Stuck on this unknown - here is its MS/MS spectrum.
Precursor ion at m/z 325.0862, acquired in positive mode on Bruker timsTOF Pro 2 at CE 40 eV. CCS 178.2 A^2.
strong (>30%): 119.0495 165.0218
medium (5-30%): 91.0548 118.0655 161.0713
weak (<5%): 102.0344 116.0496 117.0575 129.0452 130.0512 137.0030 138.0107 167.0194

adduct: [M+H]+
neutral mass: 324.0778
precursor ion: C17H14ClN4O+
fragments: 165.0218 C8H6ClN2+, 161.0713 C9H9N2O+, 91.0548 C7H7+
formula: C17H13ClN4O
rdbe: 13
groups: aniline nitrogen, nitrile, benzene ring, aryl chloride
smiles: c1(CNc2ccc(Cl)c(C#N)c2)nnc(-c2ccccc2C)o1
